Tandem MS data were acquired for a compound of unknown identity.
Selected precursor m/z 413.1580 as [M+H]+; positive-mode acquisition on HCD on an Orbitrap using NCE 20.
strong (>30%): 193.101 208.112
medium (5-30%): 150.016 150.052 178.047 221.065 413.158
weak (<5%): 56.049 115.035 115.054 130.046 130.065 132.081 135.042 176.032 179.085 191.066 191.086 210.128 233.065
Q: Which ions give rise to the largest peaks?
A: 221.065 C7H8F3N4O+, 208.112 C15H14N+, 193.101 C15H13+, 115.054 C9H7+
Q: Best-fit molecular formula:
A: C22H19F3N4O
Q: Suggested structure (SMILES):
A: c1ccc2c(c1)C(c1ccccc1)CN(C(=O)c1nnn(C3CC3)c1C(F)(F)F)C2
